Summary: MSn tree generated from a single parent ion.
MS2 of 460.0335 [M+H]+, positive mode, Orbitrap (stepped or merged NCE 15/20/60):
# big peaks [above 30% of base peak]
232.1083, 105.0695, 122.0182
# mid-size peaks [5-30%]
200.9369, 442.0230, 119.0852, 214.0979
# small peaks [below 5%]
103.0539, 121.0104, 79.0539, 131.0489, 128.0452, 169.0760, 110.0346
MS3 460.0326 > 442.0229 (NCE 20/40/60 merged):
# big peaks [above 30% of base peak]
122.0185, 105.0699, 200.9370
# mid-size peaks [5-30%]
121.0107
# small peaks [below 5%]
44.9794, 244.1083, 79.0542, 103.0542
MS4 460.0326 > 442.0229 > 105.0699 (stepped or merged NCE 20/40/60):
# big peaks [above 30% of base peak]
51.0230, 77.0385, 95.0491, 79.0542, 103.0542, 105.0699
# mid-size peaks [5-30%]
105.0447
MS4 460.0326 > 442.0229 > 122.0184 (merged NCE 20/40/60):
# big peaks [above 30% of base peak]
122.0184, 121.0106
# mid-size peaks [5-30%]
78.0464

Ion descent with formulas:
C20H19BrN3O3S+ -(H2O)-> C20H17BrN3O2S+ -(C12H8BrN3O2S)-> C8H9+
C20H19BrN3O3S+ -(H2O)-> C20H17BrN3O2S+ -(C13H11BrN3O2)-> C7H6S+
1. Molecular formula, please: C20H18BrN3O3S
2. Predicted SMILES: O=C(CSc1ccc(Br)cc1)Nc1cn(CCc2ccccc2)nc1C(=O)O
